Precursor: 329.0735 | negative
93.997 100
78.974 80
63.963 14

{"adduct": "[M-H]-", "candidate_formulas": "C14H19ClN2O3S (+0.9 ppm), C9H19N2O9P (-6.2 ppm), C9H13F3N4O6 (+6.2 ppm); 82 CHNOPSFCl formulas within 10 ppm", "formula": "C14H19ClN2O3S", "precursor_ion": "C14H18ClN2O3S-", "rdbe": "6", "smiles": "S(C)(=O)(=O)NCC1CCCCN1C(=O)c1ccccc1Cl", "name": "N-{[1-(2-chlorobenzoyl)piperidin-2-yl]methyl}methanesulfonamide", "instrument": "Bruker timsTOF Pro 2", "collision_energy": "60 eV", "ccs": "173.6"}
